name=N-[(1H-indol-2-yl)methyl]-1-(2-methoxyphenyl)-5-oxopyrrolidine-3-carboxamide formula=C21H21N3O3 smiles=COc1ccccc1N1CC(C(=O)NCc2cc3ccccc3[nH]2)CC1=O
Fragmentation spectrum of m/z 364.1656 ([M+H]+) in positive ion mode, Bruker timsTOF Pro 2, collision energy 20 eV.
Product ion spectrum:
- short, below 5%: 136.076 [C8H10NO+]
- medium, 5-30%: 235.108 [C12H15N2O3+],247.108 [C13H15N2O3+],364.166 [C21H22N3O3+]
- tall, above 30% of base peak: 130.066 [C9H8N+]
